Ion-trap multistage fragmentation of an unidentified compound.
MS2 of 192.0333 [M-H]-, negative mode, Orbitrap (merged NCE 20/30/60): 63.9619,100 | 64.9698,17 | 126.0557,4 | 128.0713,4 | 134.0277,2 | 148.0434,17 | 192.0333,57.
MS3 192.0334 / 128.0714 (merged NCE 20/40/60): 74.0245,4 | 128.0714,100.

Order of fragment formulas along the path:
C6H10NO4S-, minus O2S gives C6H10NO2-
Formula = C6H11NO4S
Smiles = O=C(O)CN1CCCCS1(=O)=O
